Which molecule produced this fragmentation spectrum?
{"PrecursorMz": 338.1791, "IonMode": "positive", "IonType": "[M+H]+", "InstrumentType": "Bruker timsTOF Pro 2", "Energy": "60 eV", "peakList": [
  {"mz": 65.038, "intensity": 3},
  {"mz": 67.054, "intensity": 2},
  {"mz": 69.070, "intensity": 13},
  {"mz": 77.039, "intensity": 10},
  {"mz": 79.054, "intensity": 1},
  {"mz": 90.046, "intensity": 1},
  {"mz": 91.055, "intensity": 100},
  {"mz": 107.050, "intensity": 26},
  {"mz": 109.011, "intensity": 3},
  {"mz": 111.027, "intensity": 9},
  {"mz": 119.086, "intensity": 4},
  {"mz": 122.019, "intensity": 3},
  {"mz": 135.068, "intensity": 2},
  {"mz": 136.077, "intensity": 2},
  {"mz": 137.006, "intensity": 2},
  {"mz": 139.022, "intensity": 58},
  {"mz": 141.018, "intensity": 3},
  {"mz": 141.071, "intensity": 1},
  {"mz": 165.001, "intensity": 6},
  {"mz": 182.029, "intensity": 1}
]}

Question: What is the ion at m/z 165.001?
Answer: C8H5O2S+
Question: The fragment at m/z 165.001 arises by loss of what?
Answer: C10H23NO
Question: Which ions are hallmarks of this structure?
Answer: 91.055 = benzyl/tropylium; 77.039 = phenyl
Question: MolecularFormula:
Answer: C18H27NO3S
Question: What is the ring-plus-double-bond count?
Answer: 6
Question: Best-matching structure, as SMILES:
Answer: CCS(=O)(=O)c1ccc(CC(=O)NC2C(C)CCCC2C)cc1
